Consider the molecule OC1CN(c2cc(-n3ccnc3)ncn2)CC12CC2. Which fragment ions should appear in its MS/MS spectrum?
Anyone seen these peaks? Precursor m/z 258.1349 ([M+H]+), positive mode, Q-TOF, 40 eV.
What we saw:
69.0455  15, 77.0394  11, 79.0549  16, 94.0660  20, 96.0815  45, 118.0407  8, 119.0484  10, 120.0563  10, 146.0602  12, 147.0667  24, 162.0781  10, 174.0780  100, 186.0778  15, 230.1049  10, 240.1250  16, 258.1360  83
